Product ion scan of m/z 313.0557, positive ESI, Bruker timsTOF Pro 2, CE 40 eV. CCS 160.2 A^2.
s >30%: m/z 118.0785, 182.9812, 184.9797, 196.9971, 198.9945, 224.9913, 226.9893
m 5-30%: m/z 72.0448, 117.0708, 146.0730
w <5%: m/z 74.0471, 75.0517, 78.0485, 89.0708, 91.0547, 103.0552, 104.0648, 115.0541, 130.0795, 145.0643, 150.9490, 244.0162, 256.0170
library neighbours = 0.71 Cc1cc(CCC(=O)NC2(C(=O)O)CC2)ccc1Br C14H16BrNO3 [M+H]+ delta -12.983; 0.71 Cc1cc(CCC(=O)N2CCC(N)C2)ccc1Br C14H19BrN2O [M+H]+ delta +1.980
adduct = [M+H]+
formula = C13H17BrN2O2
fragments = 224.9913 C10H10BrO+; 196.9971 C9H10Br+; 182.9812 C8H8Br+; 118.0785 C9H10+; 72.0448 C3H6NO+
smiles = C(CNC(=O)CCc1ccc(Br)c(C)c1)C(N)=O
name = 3-(4-bromo-3-methylphenyl)-N-(2-carbamoylethyl)propanamide
